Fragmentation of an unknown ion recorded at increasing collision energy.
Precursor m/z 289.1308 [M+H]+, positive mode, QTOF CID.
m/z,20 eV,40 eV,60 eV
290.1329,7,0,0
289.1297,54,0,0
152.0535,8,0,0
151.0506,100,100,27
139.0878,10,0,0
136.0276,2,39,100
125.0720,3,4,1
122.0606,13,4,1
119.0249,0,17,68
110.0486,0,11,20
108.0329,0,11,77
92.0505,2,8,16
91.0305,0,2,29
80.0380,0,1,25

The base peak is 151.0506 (C7H7N2O2+) when the collision energy is low and 136.0276 (C6H4N2O2+) when it is high.
fragments: 151.0506 C7H7N2O2+, 139.0878 C7H11N2O+, 136.0276 C6H4N2O2+, 122.0606 C7H8NO+, 119.0249 C6H3N2O+, 110.0486 C5H6N2O+, 108.0329 C5H4N2O+, 92.0505 C6H6N+
formula: C14H16N4O3
name: 3-(6-methoxypyridin-3-yl)-1-[(2-methoxypyridin-3-yl)methyl]urea
smiles: c1(OC)ncccc1CNC(=O)Nc1ccc(OC)nc1
